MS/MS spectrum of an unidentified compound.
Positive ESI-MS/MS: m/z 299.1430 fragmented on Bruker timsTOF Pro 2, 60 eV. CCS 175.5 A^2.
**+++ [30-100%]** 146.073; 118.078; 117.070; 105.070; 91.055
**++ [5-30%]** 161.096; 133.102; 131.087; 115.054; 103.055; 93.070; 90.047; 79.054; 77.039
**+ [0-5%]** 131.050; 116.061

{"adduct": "[M+H]+", "neutral_mass": "298.1351", "precursor_ion": "C14H23N2O3S+", "diagnostic_ions": "77.039 = phenyl", "formula": "C14H22N2O3S", "smiles": "CC(C)(C)c1ccc(C(=O)NCCNS(C)(=O)=O)cc1"}
